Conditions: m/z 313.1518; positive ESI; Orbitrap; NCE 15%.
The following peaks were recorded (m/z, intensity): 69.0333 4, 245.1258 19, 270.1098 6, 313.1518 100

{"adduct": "[M+H]+", "formula": "C16H19F3N2O", "smiles": "c1cc(CN2CCN(C(=O)C3CC3)CC2)ccc1C(F)(F)F"}
